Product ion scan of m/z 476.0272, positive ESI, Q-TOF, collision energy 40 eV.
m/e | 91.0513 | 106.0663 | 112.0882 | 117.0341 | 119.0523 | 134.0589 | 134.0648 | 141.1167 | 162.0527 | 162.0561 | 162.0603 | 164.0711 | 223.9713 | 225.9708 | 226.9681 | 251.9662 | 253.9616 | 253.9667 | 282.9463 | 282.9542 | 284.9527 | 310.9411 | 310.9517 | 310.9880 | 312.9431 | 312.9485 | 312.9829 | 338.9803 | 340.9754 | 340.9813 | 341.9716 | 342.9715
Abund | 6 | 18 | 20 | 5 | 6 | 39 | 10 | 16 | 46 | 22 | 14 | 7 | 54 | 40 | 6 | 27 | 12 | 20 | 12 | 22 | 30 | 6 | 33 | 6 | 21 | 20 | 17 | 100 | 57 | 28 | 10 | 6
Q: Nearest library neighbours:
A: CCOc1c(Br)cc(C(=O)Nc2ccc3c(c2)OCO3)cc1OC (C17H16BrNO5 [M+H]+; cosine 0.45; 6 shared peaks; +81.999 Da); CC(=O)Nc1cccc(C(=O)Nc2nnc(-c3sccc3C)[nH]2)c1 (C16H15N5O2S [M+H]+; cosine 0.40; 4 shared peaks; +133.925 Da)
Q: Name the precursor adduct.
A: [M+H]+
Q: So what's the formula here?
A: C20H18BrN3O4S
Q: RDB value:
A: 13
Q: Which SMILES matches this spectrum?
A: CCn1c(SC(C)C(=O)Nc2ccc3c(c2)OCO3)nc2ccc(Br)cc2c1=O
Q: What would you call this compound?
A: N-(1,3-dioxaindan-5-yl)-2-[(6-bromo-3-ethyl-4-oxo-3,4-dihydroquinazolin-2-yl)sulfanyl]propanamide
